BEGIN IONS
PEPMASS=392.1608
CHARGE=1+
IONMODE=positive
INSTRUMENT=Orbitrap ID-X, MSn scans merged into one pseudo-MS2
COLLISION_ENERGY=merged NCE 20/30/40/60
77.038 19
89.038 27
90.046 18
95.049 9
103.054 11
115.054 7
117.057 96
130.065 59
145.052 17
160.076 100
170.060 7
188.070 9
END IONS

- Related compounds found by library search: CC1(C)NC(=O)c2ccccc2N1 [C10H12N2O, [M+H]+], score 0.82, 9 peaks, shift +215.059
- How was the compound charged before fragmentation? [M+H]+
- Possible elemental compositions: C22H21N3O4 (+0.8 ppm), C16H27Cl2N5O2 (-1.7 ppm), C17H22ClN7O2 (+3.0 ppm), C12H27FN3O8P (+3.9 ppm), C20H26FN3S2 (-4.3 ppm); 53 CHNOPSFCl formulas within 5 ppm
- Determine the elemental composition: C22H21N3O4
- Precursor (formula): C22H22N3O4+
- Please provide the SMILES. COc1ccc2c(ccn2CC(=O)NC(Cc2c[nH]c3ccccc23)C(=O)O)c1
